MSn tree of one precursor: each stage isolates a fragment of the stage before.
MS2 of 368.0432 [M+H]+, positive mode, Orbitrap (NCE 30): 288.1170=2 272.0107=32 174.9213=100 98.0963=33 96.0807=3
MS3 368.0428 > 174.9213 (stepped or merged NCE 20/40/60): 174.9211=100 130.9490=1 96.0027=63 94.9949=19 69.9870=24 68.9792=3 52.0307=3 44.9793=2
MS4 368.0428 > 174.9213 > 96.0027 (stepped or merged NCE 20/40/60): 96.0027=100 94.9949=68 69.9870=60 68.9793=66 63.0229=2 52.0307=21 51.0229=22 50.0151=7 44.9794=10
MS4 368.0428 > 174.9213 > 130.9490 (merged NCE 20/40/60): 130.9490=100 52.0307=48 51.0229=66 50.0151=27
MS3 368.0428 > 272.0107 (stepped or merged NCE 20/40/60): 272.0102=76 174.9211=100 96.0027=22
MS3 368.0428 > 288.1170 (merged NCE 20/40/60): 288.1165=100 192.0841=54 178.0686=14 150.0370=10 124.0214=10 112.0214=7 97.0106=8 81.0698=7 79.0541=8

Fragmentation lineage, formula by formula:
C15H19BrN3OS+ -(C10H15N3O)-> C5H4BrS+ -(Br)-> C5H4S+
C15H19BrN3OS+ -(C10H15N3O)-> C5H4BrS+ -(CS)-> C4H4Br+
C15H19BrN3OS+ -(C4H4N2O)-> C11H15BrNS+
C15H19BrN3OS+ -(BrH)-> C15H18N3OS+
FORMULA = C15H18BrN3OS
SMILES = Brc1ccc(CN2CCCC(COc3ncccn3)C2)s1
